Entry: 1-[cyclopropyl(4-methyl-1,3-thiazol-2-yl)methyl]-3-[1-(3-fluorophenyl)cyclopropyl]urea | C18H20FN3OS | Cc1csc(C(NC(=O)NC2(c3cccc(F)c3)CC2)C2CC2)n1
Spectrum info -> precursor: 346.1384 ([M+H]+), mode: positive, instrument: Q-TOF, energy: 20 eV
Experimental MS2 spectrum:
|| m/z (Th) || int || ion ||
|| 346.138 || 5 || C18H21FN3OS+ ||
|| 195.060 || 6 || C9H11N2OS+ ||
|| 169.080 || 11 ||  ||
|| 154.050 || 5 ||  ||
|| 152.053 || 100 ||  ||
|| 150.037 || 2 || C8H8NS+ ||
Ion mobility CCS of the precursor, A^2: 176.9
